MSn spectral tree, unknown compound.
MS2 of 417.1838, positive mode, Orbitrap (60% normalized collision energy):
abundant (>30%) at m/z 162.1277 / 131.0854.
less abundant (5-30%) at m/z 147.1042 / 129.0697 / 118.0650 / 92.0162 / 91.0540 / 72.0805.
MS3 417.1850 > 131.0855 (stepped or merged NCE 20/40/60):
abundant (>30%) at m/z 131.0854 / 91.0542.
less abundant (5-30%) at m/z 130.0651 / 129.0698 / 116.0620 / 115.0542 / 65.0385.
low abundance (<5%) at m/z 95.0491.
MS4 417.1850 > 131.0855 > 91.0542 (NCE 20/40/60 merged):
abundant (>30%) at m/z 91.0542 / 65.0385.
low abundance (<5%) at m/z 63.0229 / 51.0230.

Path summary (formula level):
C22H29N2O4S+ -(C12H18N2O4S)-> C10H11+ -(C3H4)-> C7H7+
Adduct: [M+H]+
Formula: C22H28N2O4S
Smiles: CCN(CC)S(=O)(=O)c1ccc(CNC(=O)C2(O)CCc3ccccc3C2)cc1
